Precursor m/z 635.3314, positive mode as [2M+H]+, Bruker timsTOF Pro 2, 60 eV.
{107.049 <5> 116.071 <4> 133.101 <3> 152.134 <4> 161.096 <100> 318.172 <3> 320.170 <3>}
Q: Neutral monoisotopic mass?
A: 317.1627
Q: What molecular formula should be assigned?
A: C18H23NO4
Q: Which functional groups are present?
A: carboxylic acid, amide, methoxy, benzene ring, pyrrolidine
Q: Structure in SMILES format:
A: COc1ccc2c(c1)CCCC2CC(=O)N1CCC(C(=O)O)C1
Q: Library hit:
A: 1-[2-(6-methoxy-1,2,3,4-tetrahydronaphthalen-1-yl)acetyl]pyrrolidine-3-carboxylic acid
